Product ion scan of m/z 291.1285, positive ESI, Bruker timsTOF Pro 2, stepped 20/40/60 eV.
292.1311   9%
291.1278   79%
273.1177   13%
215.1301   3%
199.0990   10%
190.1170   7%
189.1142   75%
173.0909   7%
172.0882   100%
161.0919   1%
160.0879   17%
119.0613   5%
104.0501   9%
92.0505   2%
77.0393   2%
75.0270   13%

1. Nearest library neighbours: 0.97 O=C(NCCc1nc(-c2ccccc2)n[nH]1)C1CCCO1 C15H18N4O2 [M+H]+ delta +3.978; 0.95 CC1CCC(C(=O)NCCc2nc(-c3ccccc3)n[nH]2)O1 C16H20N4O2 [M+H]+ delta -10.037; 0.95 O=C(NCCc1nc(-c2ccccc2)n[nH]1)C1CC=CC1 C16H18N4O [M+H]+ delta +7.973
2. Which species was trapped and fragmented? [M+H]+
3. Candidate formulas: C14H18N4OS (+3.8 ppm), C13H20ClFN2O2 (+5.1 ppm), C9H18F4N4S (+8.2 ppm); 29 CHNOPSFCl formulas within 10 ppm
4. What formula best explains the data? C14H18N4OS
5. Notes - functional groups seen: amide, thioether, benzene ring
6. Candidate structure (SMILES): n1[nH]c(CCNC(=O)C(C)SC)nc1-c1ccccc1
